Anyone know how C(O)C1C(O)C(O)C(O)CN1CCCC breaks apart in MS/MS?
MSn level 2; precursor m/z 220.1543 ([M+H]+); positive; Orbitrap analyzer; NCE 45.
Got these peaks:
over 30% | 220.1545 / 202.1436 / 184.1331 / 158.1172 / 142.1224 / 116.1067 / 110.0597 / 86.0961 / 86.0597 / 82.0648 / 80.0491 / 69.0332 / 60.0441 / 58.0649 / 57.0696 / 44.0493
